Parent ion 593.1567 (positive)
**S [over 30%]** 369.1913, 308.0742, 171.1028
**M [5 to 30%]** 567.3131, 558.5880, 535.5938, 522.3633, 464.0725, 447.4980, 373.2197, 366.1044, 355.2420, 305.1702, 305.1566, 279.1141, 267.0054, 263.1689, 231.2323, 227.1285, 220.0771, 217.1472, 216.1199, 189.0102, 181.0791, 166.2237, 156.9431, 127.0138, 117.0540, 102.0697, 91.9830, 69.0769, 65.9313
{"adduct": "[2M+Na]+", "neutral_mass": "285.0835", "formula": "C13H16FNO3S", "groups": "methoxy, sulfonamide, benzene ring, aryl fluoride", "smiles": "COc1ccc(S(=O)(=O)NC2CC=CC2)c(C)c1F", "instrument": "Bruker timsTOF Pro 2", "collision_energy": "20/40/60 eV combined", "ccs": "291.4"}
